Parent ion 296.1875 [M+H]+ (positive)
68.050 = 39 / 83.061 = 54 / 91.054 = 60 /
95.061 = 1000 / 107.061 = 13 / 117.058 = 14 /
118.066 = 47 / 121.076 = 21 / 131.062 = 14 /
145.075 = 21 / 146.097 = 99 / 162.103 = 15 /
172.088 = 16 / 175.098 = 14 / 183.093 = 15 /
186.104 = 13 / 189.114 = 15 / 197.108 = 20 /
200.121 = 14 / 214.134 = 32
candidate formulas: C17H21N5 (+1.8 ppm), C13H26FNO5 (+2.4 ppm), C9H25N7O2S (+4.0 ppm), C13H27ClFN3O (-8.3 ppm), C10H26N5O3P (+9.8 ppm); 15 CHNOPSFCl formulas within 10 ppm
formula: C17H21N5
fragments: 214.134 C13H16N3+, 95.061 C5H7N2+, 91.054 C7H7+, 83.061 C4H7N2+
smiles: CCc1c(NCc2cn(C)cn2)cnn1-c1ccccc1C
instrument: Bruker timsTOF Pro 2
collision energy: 40 eV
ccs: 172.7
